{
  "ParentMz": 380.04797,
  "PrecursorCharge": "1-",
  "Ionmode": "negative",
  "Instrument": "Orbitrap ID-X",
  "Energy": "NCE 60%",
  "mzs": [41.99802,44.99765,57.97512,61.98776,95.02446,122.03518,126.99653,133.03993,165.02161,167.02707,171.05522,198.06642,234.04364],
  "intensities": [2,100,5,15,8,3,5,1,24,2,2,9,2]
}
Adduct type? [M+HCOO]-. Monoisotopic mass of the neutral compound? 335.0495. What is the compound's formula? C15H14ClN3O2S. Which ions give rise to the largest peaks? 126.99653 C4H3N2OS-, 95.02446 C4H3N2O-. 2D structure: O=C(CC1CSc2nccc(=O)n21)NCc1ccccc1Cl.
